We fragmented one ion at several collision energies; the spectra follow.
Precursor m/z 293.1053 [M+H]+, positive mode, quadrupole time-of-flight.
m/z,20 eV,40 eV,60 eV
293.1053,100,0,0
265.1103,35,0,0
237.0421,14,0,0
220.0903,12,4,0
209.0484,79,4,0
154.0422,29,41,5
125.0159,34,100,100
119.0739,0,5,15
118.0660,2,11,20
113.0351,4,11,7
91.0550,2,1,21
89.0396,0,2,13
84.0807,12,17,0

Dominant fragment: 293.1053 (C15H18ClN2O2+) at low energy, 125.0159 (C7H6Cl+) at high energy.
Fragments: 265.1103 C14H18ClN2O+; 237.0421 C11H10ClN2O2+; 220.0903 C13H15ClN+; 209.0484 C10H10ClN2O+; 154.0422 C8H9ClN+; 125.0159 C7H6Cl+; 119.0739 C8H9N+; 118.0660 C8H8N+
Formula: C15H17ClN2O2
Smiles: O=C1NC(CC2CC2)C(=O)NC1Cc1ccccc1Cl
